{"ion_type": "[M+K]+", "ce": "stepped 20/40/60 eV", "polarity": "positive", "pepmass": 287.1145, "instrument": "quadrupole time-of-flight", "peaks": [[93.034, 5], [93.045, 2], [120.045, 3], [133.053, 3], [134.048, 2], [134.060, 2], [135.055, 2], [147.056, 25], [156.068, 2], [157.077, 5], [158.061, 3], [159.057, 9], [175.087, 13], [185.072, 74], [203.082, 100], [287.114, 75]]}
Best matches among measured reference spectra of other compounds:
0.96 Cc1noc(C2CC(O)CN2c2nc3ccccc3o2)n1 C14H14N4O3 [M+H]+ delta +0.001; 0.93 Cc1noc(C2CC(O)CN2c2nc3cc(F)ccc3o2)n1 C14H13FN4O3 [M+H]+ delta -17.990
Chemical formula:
C14H20N2O2
Key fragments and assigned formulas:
203.082 C11H11N2O2+; 185.072 C11H9N2O+; 175.087 C10H11N2O+; 158.061 C10H8NO+; 157.077 C10H9N2+; 133.053 C8H7NO+; 93.034 C6H5O+
Molecular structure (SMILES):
COc1cccc(CCNC(=O)C2(N)CCC2)c1
